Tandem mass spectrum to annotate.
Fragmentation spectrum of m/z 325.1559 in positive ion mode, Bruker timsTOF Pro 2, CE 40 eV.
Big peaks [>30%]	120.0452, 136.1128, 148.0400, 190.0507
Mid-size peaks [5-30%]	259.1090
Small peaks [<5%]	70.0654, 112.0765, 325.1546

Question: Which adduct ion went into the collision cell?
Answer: [M+H]+
Question: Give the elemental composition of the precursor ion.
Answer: C19H21N2O3+
Question: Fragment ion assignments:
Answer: 259.1090 C14H15N2O3+, 190.0507 C10H8NO3+, 148.0400 C8H6NO2+, 136.1128 C9H14N+, 120.0452 C7H6NO+, 70.0654 C4H8N+
Question: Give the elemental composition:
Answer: C19H20N2O3
Question: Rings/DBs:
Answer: 11
Question: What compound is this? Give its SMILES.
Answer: C1C2C3C=CC(C3)C2CN1C(=O)CC1Oc2ccccc2NC1=O
